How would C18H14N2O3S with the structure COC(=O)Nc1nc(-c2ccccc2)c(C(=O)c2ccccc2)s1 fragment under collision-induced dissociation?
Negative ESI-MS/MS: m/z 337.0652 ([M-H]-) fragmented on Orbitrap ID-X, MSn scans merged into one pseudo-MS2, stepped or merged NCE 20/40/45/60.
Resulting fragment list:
Large [30-100%]	337.0650 [C18H13N2O3S-]; 133.0116; 41.9981 [CNO-]
Medium [5-30%]	56.9803; 99.0197
Small [0-5%]	101.0396; 145.0404
